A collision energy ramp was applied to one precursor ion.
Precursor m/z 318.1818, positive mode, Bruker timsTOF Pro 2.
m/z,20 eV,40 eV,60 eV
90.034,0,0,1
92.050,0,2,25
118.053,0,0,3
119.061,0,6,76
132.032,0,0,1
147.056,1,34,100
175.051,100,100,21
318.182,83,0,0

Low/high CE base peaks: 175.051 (C9H7N2O2+) / 147.056 (C8H7N2O+).
Q: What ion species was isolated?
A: [M+H]+
Q: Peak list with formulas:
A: 175.051 C9H7N2O2+; 147.056 C8H7N2O+; 119.061 C7H7N2+; 92.050 C6H6N+
Q: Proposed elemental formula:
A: C17H23N3O3
Q: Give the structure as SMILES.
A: CC(C)CC1COCCN1C(=O)c1ccc2c(c1)[nH]c(=O)n2C
